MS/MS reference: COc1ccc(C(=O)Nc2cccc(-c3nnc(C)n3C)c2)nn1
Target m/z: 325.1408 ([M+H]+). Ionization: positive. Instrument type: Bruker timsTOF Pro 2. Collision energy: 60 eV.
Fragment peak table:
215.093=100%
159.055=74%
145.040=5%
144.032=3%
133.039=2%
132.045=3%
128.049=2%
118.029=2%
90.034=8%
